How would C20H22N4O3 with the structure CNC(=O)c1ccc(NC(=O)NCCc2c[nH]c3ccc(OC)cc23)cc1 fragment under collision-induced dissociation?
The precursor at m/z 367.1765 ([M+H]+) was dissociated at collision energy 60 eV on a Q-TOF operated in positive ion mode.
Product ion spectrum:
strong (>30%): 159.0686 131.0737 [C9H9N+] 143.0733 [C10H9N+] 174.0919 [C11H12NO+] 120.0452 [C7H6NO+] 130.0657 [C9H8N+]
medium (5-30%): 146.0240 [C8H4NO2+] 94.0655 [C6H8N+]
Ion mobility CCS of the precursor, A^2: 182.9
